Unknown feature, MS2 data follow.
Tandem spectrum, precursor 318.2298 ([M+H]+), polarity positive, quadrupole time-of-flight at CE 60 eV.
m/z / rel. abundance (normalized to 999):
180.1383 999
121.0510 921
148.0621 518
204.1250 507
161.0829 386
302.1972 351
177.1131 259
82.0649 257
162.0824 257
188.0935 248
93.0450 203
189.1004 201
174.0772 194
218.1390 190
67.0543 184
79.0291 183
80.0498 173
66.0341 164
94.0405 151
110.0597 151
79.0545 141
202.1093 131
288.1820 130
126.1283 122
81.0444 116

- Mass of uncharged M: 317.2216
- Can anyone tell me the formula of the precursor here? C17H28N5O+
- Dominant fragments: 204.1250 C10H14N5+, 148.0621 C6H6N5+, 121.0510 C5H5N4+
- Formula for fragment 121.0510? C5H5N4+
- What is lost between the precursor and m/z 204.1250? C7H14O
- Anyone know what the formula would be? C17H27N5O
- Sum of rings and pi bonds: 7
- Which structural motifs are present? alcohol, aniline nitrogen
- 2D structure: CC1(C)CC(O)CCN(c2ccc3nnc(C(C)(C)C)n3n2)C1
- Which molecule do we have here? 1-{3-tert-butyl-[1,2,4]triazolo[4,3-b]pyridazin-6-yl}-6,6-dimethylazepan-4-ol
